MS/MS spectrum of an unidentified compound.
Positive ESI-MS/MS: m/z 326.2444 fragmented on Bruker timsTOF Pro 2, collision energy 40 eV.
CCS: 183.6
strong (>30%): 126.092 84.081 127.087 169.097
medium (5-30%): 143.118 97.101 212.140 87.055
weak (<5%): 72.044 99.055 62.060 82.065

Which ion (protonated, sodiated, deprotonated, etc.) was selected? [M+H]+
What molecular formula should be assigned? C17H31N3O3
Name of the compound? 1-(1-acetylpiperidin-4-yl)-3-{2-[(2-methylcyclohexyl)oxy]ethyl}urea
What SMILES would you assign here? CC(=O)N1CCC(NC(=O)NCCOC2CCCCC2C)CC1
